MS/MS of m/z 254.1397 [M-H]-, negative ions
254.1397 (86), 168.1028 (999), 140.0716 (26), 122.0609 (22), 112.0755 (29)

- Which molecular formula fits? C13H21NO4
- Top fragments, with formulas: 168.1028 C9H14NO2-
- Detected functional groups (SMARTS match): carboxylic acid, amide
- Candidate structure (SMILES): C1(N(CC(C)C(=O)O)C(=O)C2CC2OCC)CC1
- Instrument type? Bruker timsTOF Pro 2
- CE: stepped 20/40/60 eV
- CCS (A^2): 182.7
